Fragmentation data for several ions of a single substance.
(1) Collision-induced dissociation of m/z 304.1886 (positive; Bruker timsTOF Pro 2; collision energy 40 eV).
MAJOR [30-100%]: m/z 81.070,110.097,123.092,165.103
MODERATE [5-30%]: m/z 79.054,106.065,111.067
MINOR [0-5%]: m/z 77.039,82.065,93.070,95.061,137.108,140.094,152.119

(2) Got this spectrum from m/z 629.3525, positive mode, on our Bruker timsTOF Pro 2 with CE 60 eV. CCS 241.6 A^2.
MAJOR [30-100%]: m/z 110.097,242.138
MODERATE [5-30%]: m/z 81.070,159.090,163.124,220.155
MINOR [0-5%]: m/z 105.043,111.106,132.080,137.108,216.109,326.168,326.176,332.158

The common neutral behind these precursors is 303.1813 from 304.1886 as [M+H]+; 303.1816 from 629.3525 as [2M+Na]+.
{"formula": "C14H21N7O", "fragments": "from the [M+H]+ precursor, 165.103 C9H13N2O+; 123.092 C7H11N2+; 110.097 C7H12N+; 81.070 C6H9+; 79.054 C6H7+", "smiles": "c1(C)nc(C2(NCc3nnnn3C3CC3)CCCCC2)no1"}
